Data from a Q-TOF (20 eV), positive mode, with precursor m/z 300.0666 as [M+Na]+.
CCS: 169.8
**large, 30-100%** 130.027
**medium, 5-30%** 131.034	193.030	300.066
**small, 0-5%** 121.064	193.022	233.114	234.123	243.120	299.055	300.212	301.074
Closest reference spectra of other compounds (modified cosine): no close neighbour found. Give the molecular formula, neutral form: C14H15NO3S. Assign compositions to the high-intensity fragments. 193.030 C8H10NaO2S+; 131.034 C6H6NNaO+; 130.027 C6H5NNaO+. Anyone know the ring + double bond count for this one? 8. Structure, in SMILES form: Cc1ccc(S(=O)(=O)Nc2ccccc2O)c(C)c1.
